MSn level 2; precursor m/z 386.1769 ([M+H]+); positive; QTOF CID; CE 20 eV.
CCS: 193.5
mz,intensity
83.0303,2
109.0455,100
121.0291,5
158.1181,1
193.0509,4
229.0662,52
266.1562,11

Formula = C22H24FNO4
Smiles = CC(OC(=O)c1ccccc1OCc1ccc(F)cc1)C(=O)NC1CCCC1
